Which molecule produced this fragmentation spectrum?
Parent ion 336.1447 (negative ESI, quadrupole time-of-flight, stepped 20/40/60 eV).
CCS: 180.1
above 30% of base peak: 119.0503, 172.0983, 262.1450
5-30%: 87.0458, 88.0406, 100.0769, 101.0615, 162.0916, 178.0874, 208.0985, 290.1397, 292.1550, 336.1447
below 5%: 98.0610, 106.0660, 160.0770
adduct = [M-H]-
neutral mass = 337.1525
precursor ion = C17H22NO6-
formula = C17H23NO6
name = 2-methoxy-5-({2-[(oxolan-2-yl)methoxy]propanamido}methyl)benzoic acid
smiles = COc1ccc(CNC(=O)C(C)OCC2CCCO2)cc1C(=O)O
